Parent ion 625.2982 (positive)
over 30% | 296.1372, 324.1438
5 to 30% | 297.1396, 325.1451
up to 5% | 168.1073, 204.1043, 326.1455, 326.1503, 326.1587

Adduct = [2M+Na]+
Formula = C15H19N5O2
Fragments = 324.1438 C15H19N5NaO2+
Smiles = COCCC1(C(=O)Nc2ccc(-c3nnn[nH]3)cc2)CCC1
Instrument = Bruker timsTOF Pro 2
Collision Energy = stepped 20/40/60 eV
Ccs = 247.0
